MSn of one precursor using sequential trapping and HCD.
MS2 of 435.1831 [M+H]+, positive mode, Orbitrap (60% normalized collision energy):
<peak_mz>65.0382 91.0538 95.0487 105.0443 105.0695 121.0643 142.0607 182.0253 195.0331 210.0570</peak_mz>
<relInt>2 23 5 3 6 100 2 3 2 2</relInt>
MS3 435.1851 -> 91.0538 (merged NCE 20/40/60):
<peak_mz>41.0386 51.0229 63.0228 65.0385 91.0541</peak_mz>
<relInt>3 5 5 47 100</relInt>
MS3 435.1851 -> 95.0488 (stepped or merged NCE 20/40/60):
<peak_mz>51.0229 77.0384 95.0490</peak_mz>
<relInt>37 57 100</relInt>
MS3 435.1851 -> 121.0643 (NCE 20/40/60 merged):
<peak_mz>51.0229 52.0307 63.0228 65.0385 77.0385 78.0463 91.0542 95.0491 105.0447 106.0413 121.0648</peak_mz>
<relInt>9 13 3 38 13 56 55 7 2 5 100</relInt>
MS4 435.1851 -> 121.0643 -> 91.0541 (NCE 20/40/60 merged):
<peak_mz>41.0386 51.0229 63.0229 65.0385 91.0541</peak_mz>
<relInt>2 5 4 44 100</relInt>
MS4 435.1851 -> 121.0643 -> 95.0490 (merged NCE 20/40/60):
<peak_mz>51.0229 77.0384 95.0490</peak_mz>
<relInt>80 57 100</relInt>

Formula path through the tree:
C24H27N4O2S+ -(C17H20N4O2S)-> C7H7+
C24H27N4O2S+ -(C18H20N4OS)-> C6H7O+
C24H27N4O2S+ -(C16H18N4OS)-> C8H9O+ -(CH2O)-> C7H7+
C24H27N4O2S+ -(C16H18N4OS)-> C8H9O+ -(C2H2)-> C6H7O+
Question: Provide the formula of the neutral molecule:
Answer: C24H26N4O2S
Question: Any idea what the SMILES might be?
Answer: CCn1nc(C)c2nc(SCc3cccc(OC)c3)n(CCc3ccccc3)c(=O)c21
